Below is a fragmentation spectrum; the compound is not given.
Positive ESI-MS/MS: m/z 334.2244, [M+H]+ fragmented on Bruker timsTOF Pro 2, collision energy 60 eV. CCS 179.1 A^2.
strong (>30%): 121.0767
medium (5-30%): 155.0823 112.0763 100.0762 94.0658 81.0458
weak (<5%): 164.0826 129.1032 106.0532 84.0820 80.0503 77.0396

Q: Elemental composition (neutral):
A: C17H27N5O2
Q: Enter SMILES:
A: CC1CC(N2CCOCC2)CN1C(=O)NC1CCCn2nccc21
